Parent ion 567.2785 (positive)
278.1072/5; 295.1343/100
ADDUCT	[2M+Na]+
FORMULA	C12H18F2N4O
FRAGMENTS	295.1343 C12H18F2N4NaO+; 278.1072 C12H15F2N3NaO+
INSTRUMENT	Bruker timsTOF Pro 2
COLLISION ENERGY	20/40/60 eV combined
CCS	242.7
